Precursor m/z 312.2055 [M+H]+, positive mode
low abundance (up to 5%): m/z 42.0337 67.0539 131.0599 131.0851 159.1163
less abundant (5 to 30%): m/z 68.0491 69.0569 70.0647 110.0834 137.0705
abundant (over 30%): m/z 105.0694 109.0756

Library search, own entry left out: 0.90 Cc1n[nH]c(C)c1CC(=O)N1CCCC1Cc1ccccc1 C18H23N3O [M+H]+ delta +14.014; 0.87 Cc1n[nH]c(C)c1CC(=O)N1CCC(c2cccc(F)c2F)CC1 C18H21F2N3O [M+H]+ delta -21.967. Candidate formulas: C12H22FN9 (0.0 ppm), C14H25F4N3 (-0.8 ppm), C13H30ClN3O3 (+2.1 ppm), C11H29N5O3S (-2.9 ppm), C19H25N3O (-4.9 ppm); 8 CHNOPSFCl formulas within 5 ppm. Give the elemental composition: C19H25N3O. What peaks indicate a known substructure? 70.0647 = pyrrolinium (proline/pyrrolidine immonium). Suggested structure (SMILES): Cc1ccccc1CC1CCCN1C(=O)Cc1c(C)n[nH]c1C. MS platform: Orbitrap ID-X. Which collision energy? 60% (normalized).
